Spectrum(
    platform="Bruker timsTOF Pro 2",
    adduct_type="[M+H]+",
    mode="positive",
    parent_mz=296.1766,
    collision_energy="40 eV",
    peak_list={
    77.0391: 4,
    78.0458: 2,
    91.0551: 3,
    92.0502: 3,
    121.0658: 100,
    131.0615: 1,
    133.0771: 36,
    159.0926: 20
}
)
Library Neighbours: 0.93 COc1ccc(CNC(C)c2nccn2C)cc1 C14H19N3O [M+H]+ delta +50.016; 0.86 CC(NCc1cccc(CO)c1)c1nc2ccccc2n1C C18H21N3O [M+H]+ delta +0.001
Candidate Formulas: C15H22FN3O2 (-1.0 ppm), C18H21N3O (+2.9 ppm), C10H25N5O3S (+5.1 ppm), C11H18FN9 (+8.1 ppm), C15H25N3OS (-8.5 ppm); 14 CHNOPSFCl formulas within 10 ppm
Formula: C18H21N3O
Smiles: COc1ccc(CNC(C)c2nc3ccccc3n2C)cc1
